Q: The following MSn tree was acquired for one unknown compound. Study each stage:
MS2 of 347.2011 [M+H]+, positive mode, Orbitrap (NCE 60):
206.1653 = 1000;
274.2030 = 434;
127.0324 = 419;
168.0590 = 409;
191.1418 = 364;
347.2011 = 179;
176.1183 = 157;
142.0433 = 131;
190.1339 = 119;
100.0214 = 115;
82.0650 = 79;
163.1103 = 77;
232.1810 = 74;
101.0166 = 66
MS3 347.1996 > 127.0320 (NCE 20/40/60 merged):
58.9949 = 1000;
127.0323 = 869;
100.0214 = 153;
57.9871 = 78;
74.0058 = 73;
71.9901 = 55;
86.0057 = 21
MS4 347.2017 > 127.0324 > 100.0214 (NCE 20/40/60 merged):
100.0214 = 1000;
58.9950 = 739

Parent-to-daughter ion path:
C17H27N6S+ -(C12H20N4)-> C5H7N2S+ -(CHN)-> C4H6NS+
Which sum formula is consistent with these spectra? C17H26N6S
Putative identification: 2-tert-butyl-4,5-dimethyl-6-[4-(3-methyl-1,2,4-thiadiazol-5-yl)piperazin-1-yl]pyrimidine
Output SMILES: Cc1nsc(N2CCN(c3nc(C(C)(C)C)nc(C)c3C)CC2)n1
